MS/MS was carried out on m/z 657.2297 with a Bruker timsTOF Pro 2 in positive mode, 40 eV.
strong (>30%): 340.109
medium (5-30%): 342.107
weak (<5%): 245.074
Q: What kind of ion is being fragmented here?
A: [2M+Na]+
Q: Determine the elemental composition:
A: C16H19N3O2S
Q: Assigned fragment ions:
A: 340.109 C16H19N3NaO2S+
